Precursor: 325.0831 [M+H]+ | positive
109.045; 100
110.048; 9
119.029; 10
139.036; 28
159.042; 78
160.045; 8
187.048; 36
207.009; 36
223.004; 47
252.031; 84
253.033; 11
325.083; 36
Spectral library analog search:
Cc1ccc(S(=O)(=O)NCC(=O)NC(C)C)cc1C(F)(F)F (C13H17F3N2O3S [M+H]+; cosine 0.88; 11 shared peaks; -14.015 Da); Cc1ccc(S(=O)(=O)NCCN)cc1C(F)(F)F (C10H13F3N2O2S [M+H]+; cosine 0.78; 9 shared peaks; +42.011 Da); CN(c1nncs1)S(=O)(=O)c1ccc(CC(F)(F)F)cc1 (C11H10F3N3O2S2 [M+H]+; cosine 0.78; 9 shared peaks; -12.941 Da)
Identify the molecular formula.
C12H15F3N2O3S
Which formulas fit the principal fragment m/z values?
252.031 C9H9F3NO2S+; 223.004 C8H6F3O2S+; 159.042 C8H6F3+
What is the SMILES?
CNC(=O)CCNS(=O)(=O)c1ccc(CC(F)(F)F)cc1
Which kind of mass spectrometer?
Bruker timsTOF Pro 2
Collision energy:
stepped 20/40/60 eV
Collision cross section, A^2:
171.3
